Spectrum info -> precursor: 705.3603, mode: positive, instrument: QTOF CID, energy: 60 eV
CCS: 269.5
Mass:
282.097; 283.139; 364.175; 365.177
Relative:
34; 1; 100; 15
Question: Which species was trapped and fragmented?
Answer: [2M+Na]+
Question: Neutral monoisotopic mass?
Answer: 341.1852
Question: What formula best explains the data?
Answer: C18H23N5O2
Question: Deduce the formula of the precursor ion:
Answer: C36H46N10NaO4+
Question: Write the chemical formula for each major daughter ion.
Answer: 364.175 C18H23N5NaO2+; 282.097 C12H13N5NaO2+
Question: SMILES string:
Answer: Cc1c(NC(=O)c2ccc(C#N)n2C)c(=O)n(C2CCCCC2)n1C
Question: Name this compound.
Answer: 5-cyano-N-(2-cyclohexyl-1,5-dimethyl-3-oxo-2,3-dihydro-1H-pyrazol-4-yl)-1-methyl-1H-pyrrole-2-carboxamide
